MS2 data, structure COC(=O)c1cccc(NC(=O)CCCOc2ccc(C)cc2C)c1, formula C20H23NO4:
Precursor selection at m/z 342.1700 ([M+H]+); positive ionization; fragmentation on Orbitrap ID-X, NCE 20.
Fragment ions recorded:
abundant (30-100%) at m/z 191.106 [C12H15O2+], 220.097 [C12H14NO3+].
less abundant (5-30%) at m/z 173.096 [C12H13O+].
